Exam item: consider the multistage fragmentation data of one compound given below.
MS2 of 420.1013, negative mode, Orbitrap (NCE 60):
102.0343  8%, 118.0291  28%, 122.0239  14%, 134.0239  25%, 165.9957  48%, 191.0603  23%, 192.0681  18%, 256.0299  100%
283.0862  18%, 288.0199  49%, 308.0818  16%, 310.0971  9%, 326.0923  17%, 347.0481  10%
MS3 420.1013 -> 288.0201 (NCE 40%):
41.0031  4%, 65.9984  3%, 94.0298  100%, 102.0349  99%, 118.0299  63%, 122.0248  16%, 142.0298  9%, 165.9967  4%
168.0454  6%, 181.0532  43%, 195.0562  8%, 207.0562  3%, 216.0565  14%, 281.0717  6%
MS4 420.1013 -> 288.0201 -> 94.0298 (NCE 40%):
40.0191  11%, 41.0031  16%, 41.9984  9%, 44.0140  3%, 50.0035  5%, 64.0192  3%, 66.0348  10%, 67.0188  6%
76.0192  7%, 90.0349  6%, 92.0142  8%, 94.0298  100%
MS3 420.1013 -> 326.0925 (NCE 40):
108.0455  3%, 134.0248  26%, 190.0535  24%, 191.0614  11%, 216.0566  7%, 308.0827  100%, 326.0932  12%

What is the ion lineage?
C22H18N3O4S- -(C9H10N)-> C13H8N2O4S-
Question: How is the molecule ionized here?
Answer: [M-H]-
Question: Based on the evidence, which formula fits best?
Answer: C22H19N3O4S
Question: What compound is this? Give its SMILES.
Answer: CCOc1ccccc1NC(=O)c1cccc(NS(=O)(=O)c2ccc(C#N)cc2)c1
